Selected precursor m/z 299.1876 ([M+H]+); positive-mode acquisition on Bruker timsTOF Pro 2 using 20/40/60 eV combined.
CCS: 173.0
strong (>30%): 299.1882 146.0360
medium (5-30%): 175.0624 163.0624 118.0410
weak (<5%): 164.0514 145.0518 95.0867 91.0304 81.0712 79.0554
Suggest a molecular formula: C17H22N4O
Canonical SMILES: CC1CCN(C(=O)c2cn3cccnc3n2)C2CCCCC12
